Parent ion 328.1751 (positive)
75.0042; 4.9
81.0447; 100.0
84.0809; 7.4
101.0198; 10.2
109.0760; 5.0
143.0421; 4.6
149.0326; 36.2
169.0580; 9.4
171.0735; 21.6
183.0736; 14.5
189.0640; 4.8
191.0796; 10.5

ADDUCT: [M+H]+
NEUTRAL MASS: 327.1671
FORMULA: C15H20F3N5
SMILES: FC(F)(F)c1cc(C2CCCN(CCCc3cn[nH]c3)C2)n[nH]1
INSTRUMENT: Bruker timsTOF Pro 2
COLLISION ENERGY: 60 eV
CCS: 174.4
